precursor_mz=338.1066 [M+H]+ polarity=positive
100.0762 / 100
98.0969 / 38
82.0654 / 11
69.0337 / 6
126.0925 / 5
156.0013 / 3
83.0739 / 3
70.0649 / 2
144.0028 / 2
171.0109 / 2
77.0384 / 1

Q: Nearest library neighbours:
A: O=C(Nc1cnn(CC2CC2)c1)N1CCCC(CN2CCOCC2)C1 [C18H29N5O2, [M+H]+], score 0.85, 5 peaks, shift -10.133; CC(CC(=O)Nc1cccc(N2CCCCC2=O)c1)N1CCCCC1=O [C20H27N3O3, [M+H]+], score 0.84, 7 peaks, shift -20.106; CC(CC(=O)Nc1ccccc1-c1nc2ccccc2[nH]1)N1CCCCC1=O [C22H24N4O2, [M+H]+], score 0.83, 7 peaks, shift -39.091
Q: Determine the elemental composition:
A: C16H17ClFN3O2
Q: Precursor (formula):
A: C16H18ClFN3O2+
Q: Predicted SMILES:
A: CC(Cc1nc(-c2ccc(F)cc2Cl)no1)N1CCCCC1=O
Q: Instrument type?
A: Bruker timsTOF Pro 2
Q: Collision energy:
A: 60 eV
Q: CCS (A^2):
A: 174.2
